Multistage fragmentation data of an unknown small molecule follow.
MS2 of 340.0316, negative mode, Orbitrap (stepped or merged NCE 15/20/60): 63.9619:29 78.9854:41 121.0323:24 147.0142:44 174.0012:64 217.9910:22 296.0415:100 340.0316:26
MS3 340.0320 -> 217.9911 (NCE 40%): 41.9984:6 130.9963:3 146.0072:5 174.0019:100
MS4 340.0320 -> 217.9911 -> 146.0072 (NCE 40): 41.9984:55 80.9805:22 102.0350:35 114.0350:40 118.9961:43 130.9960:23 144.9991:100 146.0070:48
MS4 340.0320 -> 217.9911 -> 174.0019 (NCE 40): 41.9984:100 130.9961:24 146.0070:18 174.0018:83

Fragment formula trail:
C14H14NO5S2- -(C4H10O2S)-> C10H4NO3S- -(C2O3)-> C8H4NS-
C14H14NO5S2- -(C4H10O2S)-> C10H4NO3S- -(CO2)-> C9H4NOS-
{"adduct": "[M-H]-", "formula": "C14H15NO5S2", "smiles": "CC(C)S(=O)(=O)CC(=O)Nc1ccc2sc(C(=O)O)cc2c1"}
